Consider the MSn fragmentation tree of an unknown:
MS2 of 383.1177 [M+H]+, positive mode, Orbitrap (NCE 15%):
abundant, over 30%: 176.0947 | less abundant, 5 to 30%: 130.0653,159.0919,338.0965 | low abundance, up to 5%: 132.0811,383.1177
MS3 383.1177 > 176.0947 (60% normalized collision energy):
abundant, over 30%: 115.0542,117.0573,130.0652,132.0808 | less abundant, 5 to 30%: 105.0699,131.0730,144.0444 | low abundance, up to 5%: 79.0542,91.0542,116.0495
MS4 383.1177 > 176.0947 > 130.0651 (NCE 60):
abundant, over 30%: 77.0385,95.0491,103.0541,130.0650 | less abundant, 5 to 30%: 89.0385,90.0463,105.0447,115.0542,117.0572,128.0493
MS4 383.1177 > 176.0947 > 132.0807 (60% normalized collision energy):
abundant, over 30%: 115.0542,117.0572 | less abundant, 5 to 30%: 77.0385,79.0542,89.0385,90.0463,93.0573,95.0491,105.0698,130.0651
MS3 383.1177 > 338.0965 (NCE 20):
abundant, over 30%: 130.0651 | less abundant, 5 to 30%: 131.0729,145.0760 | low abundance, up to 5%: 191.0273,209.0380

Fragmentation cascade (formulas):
C19H19N4O3S+ -(C9H7N2O2S)-> C10H12N2O+ -(CH4NO)-> C9H8N+
C19H19N4O3S+ -(C9H7N2O2S)-> C10H12N2O+ -(CH2NO)-> C9H10N+
C19H19N4O3S+ -(CH3NO)-> C18H16N3O2S+
formula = C19H18N4O3S
smiles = NC(=O)C1CCN(S(=O)(=O)c2cnn(-c3ccccc3)c2)c2ccccc21
